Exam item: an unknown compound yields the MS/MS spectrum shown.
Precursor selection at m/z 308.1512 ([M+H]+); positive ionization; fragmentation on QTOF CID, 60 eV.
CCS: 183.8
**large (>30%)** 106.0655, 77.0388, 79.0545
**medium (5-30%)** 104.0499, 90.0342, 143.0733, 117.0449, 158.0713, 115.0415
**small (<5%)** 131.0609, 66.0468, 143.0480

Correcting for [M+H]+, the parent compound comes out at 308.1512 - 1.0073 = 307.1439 Da.
25 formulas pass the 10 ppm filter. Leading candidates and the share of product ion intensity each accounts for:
C14H18FN5O2 -1.7 ppm, 100%
C17H17N5O +2.0 ppm, 100%
C15H22N3O2P -3.4 ppm, 100%
C16H22ClN3O -4.0 ppm, 100%
Candidate C17H17N5O preferred (+2.0 ppm, RDBE 12); candidates such as C14H18FN5O2 achieve the same coverage only with more heteroatom kinds.
Subformula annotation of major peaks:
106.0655 C7H8N+, loss of C10H10N4O
104.0499 C7H6N+, loss of C10H12N4O
90.0342 C6H4N+, loss of C11H14N4O
79.0545 C6H7+, loss of C11H11N5O
77.0388 C6H5+, loss of C11H13N5O; phenyl
Each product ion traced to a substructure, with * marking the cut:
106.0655 *c1cc(CC)ccn1
104.0499 *c1cc(CC)ccn1
79.0545 *c1cccc(*)c1
77.0388 *c1cccc(*)c1
This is 4-ethyl-N-[3-(1-methyl-1H-1,2,4-triazol-3-yl)phenyl]pyridine-2-carboxamide (C17H17N5O): CCc1ccnc(C(=O)Nc2cccc(-c3ncn(C)n3)c2)c1
